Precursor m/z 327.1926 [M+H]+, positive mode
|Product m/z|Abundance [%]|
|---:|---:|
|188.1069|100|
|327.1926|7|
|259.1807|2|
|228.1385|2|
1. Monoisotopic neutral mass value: 326.1855
2. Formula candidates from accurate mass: C17H22N6O (-0.6 ppm), C22H24F2 (+2.2 ppm), C14H31FN2OS2 (-2.6 ppm); 17 CHNOPSFCl formulas within 5 ppm
3. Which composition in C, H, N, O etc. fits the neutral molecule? C17H22N6O
4. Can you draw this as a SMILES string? CN(c1nnnn1Cc1ccc(CN2CCCC2=O)cc1)C1CC1
5. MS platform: Orbitrap ID-X
6. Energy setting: NCE 15%
